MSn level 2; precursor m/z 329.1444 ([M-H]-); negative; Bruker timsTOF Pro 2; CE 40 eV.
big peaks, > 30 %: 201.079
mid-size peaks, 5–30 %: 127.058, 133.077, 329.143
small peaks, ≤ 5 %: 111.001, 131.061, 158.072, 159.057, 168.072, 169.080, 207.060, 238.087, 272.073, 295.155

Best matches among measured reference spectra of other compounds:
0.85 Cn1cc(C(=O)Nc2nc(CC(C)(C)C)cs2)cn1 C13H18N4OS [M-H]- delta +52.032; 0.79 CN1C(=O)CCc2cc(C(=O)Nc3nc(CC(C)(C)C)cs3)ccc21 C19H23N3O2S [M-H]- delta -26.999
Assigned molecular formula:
C17H22N4OS
Annotate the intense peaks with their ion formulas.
169.080 C8H13N2S-, 133.077 C8H9N2-, 131.061 C8H7N2-
Loss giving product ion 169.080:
C9H8N2O
What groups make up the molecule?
amide, thiazole, pyrimidine
Output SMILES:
Cc1ncc(C(=O)Nc2nc(CC(C)(C)C)cs2)c(C2CC2)n1
